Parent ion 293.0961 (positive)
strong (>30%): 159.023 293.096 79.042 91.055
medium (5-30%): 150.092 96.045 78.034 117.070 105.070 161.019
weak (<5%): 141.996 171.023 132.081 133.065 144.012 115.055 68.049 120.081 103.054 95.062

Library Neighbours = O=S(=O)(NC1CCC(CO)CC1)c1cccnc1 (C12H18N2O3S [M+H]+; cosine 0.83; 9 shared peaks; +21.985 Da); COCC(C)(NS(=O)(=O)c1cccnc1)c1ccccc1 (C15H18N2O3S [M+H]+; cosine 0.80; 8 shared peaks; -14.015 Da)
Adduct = [M+H]+
Formula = C14H16N2O3S
Precursor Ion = C14H17N2O3S+
Fragments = 171.023 C6H7N2O2S+, 150.092 C9H12NO+, 141.996 C5H4NO2S+, 117.070 C9H9+, 105.070 C8H9+, 91.055 C7H7+, 79.042 C5H5N+, 78.034 C5H4N+
Diagnostic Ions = 91.055 = benzyl/tropylium
Smiles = O=S(=O)(NC(CO)Cc1ccccc1)c1cccnc1
Instrument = Bruker timsTOF Pro 2
Collision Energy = stepped 20/40/60 eV
Ccs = 162.7
